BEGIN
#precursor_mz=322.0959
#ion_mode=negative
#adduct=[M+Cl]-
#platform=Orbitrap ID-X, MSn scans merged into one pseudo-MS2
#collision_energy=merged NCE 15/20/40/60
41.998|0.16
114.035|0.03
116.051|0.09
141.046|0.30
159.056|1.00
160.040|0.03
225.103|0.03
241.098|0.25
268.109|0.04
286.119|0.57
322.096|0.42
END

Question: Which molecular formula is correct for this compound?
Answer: C15H17N3O3
Question: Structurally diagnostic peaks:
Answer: 41.998 = cyanate
Question: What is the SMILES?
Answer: NC(=O)C1(O)CCN(C(=O)c2cccc3cc[nH]c23)CC1
